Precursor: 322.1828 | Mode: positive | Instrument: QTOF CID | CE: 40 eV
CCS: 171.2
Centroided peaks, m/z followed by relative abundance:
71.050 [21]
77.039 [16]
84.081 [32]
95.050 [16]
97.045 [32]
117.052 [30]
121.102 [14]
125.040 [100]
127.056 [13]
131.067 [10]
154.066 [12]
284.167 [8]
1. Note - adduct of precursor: [M+H]+
2. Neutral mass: 321.1752
3. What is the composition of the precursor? C15H26F2NO4+
4. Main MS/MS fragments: 125.040 C7H6FO+; 117.052 C6H7F2+; 84.081 C5H10N+
5. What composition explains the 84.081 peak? C5H10N+
6. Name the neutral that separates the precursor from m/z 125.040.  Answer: C8H20FNO3
7. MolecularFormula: C15H25F2NO4
8. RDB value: 3
9. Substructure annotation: amide; alcohol; methoxy; morpholine
10. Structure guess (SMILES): COCC1CN(C(=O)C(F)(F)C2(O)CCCC2)CC(C)(C)O1
